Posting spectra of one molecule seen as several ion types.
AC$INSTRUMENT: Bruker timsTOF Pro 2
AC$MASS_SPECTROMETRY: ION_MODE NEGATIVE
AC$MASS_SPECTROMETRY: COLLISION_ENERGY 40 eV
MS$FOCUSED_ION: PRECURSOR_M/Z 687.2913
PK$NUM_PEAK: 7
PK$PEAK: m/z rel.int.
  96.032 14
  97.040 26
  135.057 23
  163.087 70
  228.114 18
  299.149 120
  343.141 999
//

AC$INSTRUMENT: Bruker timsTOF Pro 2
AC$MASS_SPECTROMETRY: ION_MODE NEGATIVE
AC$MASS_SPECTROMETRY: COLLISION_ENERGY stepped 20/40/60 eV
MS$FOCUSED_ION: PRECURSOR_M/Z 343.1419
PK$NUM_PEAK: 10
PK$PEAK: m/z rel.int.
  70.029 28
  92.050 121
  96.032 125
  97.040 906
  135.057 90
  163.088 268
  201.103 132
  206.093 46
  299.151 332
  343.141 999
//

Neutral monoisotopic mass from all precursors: 344.1493 from 687.2913 as [2M-H]-, 344.1492 from 343.1419 as [M-H]-.
Empirical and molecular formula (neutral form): C17H20N4O4
Which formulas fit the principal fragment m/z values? from the [M-H]- precursor, 299.151 C16H19N4O2-; 201.103 C12H13N2O-; 163.088 C9H11N2O-; 97.040 C4H5N2O-; 92.050 C6H6N-
Molecular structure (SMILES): CCc1nc(C2(NC(=O)c3ccc(C(=O)O)c(C)n3)CCCC2)no1
